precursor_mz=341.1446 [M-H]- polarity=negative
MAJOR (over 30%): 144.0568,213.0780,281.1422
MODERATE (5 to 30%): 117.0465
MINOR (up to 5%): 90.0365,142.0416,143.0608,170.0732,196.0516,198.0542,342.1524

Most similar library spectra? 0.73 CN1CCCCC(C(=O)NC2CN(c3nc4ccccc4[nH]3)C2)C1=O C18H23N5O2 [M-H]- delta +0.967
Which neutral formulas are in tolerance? C18H22N4OS (+1.3 ppm), C9H21F2N8O2P (+7.5 ppm), C14H24F2O7 (+8.4 ppm), C22H24ClF (-9.3 ppm); 55 CHNOPSFCl formulas within 10 ppm
Give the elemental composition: C18H22N4OS
Formula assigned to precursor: C18H21N4OS-
Identify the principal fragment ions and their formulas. 281.1422 C16H17N4O-; 213.0780 C11H9N4O-; 198.0542 C10H6N4O-; 144.0568 C8H6N3-
Suggested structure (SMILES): Nc1c(C(=O)N2CCSC3(CCCCC3)C2)nnc2ccccc12
MS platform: Bruker timsTOF Pro 2
CE: 40 eV
Collision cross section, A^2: 182.8
